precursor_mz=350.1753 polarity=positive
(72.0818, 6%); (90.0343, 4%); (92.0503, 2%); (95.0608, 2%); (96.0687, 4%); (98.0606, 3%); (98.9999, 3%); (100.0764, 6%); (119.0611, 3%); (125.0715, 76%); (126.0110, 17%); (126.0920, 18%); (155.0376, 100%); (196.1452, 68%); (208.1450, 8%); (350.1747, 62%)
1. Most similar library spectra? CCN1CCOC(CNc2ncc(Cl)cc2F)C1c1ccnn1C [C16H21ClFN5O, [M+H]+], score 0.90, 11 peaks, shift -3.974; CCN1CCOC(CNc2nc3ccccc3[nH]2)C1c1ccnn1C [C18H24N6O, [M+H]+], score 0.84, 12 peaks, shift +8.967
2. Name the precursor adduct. [M+H]+
3. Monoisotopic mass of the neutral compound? 349.1669
4. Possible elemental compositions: C15H29ClN3O2P (-1.6 ppm), C17H24ClN5O (+3.1 ppm), C11H26ClF2N5O3 (-3.4 ppm), C9H25F2N7O3S (-7.9 ppm); 46 CHNOPSFCl formulas within 10 ppm
5. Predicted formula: C17H24ClN5O
6. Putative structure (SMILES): CCN1CCOC(CNc2nccc(C)c2Cl)C1c1ccnn1C
7. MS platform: Bruker timsTOF Pro 2
8. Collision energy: stepped 20/40/60 eV
9. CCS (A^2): 180.6
